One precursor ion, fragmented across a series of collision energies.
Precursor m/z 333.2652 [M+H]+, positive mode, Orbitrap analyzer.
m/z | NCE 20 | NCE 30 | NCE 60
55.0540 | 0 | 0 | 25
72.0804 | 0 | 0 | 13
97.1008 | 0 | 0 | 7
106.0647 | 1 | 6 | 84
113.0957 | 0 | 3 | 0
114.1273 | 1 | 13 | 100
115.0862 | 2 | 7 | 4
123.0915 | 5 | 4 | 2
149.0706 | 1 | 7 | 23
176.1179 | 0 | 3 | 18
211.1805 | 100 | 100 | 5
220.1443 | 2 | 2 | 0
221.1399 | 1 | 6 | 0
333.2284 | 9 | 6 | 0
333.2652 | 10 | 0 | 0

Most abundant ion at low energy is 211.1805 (C12H23N2O+); at high energy it is 114.1273 (C7H16N+).
fragments	211.1805 C12H23N2O+, 176.1179 C10H14N3+, 149.0706 C8H9N2O+, 114.1273 C7H16N+, 106.0647 C7H8N+, 72.0804 C4H10N+, 55.0540 C4H7+
formula	C19H32N4O
smiles	CC1CC(C)CN(C(C)(C)CNC(=O)NCCc2ccccn2)C1
